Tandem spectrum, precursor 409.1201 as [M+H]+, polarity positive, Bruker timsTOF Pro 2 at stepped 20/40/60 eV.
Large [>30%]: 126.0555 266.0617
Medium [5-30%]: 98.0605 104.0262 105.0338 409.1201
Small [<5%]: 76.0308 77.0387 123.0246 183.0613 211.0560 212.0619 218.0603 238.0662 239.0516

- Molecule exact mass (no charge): 408.1121
- MolecularFormula: C22H17FN2O5
- Molecular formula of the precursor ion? C22H18FN2O5+
- Identify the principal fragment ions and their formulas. 266.0617 C16H9FNO2+; 126.0555 C6H8NO2+; 105.0338 C7H5O+; 104.0262 C7H4O+; 98.0605 C5H8NO+
- Tentative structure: O=C(OCCN1C(=O)CCC1=O)c1ccccc1-c1ncc(-c2ccc(F)cc2)o1
